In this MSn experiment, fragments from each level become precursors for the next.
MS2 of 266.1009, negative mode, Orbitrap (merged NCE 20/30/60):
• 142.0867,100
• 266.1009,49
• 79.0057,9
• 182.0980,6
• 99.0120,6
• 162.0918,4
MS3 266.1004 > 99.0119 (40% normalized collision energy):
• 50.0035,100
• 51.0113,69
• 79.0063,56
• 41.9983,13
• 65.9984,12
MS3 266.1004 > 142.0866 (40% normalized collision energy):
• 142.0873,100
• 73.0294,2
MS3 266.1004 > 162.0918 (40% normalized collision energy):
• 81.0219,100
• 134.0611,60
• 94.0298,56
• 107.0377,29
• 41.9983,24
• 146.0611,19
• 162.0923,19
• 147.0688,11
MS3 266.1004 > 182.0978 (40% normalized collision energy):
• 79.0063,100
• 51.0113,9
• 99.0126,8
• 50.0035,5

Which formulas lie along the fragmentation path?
C11H15F3NO3- -(C4H3F3O)-> C7H12NO2-
C11H15F3NO3- -(CH3F3O2)-> C10H12NO-
C11H15F3NO3- -(CH2F2O2)-> C10H13FNO-
Q: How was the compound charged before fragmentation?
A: [M-H]-
Q: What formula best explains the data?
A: C11H16F3NO3
Q: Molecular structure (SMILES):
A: CC1(C(=O)O)CCCN(C(=O)CCC(F)(F)F)C1
Q: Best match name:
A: 3-methyl-1-(4,4,4-trifluorobutanoyl)piperidine-3-carboxylic acid
